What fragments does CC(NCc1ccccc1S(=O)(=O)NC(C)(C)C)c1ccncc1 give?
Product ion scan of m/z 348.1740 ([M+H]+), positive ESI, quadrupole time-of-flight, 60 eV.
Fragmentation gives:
30-100% at m/z 106.0662 [C7H8N+]	134.0069.
5-30% at m/z 109.0119 [C6H5S+]	125.0064 [C6H5OS+]	77.0399 [C6H5+]	78.0351 [C5H4N+]	90.0349 [C6H4N+]	80.0508 [C5H6N+]	97.0119 [C5H5S+]	79.0553 [C6H7+]	152.0171 [C7H6NOS+].
0-5% at m/z 91.0553 [C7H7+].
